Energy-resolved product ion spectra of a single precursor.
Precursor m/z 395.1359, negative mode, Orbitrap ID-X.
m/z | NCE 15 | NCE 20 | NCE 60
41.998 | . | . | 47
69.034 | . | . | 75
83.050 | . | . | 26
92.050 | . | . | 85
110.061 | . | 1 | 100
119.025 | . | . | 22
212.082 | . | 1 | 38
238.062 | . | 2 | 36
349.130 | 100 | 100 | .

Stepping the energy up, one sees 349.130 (C19H17N4O3-) lose its lead to 110.061 (C6H8NO-).
- Adduct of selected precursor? [M+HCOO]-
- Determine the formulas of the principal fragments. 349.130 C19H17N4O3-, 238.062 C13H8N3O2-, 212.082 C12H10N3O-, 119.025 C6H3N2O-, 110.061 C6H8NO-, 92.050 C6H6N-, 41.998 CNO-
- Empirical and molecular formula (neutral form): C19H18N4O3
- Identify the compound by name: 3-[2-(3,5-dimethyl-1,2-oxazol-4-yl)acetamido]-N-(pyridin-2-yl)benzamide
- Suggested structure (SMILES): Cc1noc(C)c1CC(=O)Nc1cccc(C(=O)Nc2ccccn2)c1
